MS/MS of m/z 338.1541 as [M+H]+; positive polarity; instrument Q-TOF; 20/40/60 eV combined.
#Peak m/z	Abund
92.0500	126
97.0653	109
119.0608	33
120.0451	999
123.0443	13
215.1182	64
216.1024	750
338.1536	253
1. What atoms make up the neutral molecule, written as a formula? C16H23N3O3S
2. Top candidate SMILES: CN(C)S(C)(=O)=NC(=O)c1ccc(NC(=O)C2CC2(C)C)cc1
